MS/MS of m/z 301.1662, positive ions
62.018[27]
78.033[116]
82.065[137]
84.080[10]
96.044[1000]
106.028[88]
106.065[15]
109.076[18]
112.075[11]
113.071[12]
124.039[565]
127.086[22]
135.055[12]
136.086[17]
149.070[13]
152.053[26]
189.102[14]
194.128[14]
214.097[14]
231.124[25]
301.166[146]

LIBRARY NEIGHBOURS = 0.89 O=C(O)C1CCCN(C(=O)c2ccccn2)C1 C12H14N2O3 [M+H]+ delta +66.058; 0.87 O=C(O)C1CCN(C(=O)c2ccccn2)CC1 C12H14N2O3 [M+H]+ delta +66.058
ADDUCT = [M+H]+
FORMULA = C16H20N4O2
FRAGMENTS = 96.044 C5H6NO+, 82.065 C5H8N+, 78.033 C5H4N+
SMILES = CC(C)c1nnc(C2CCN(C(=O)c3ccccn3)CC2)o1
INSTRUMENT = Orbitrap ID-X
COLLISION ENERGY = NCE 45
